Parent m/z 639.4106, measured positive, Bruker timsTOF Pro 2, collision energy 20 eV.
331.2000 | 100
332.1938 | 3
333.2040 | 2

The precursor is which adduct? [2M+Na]+. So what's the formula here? C17H28N2O3. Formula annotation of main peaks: 331.2000 C17H28N2NaO3+.
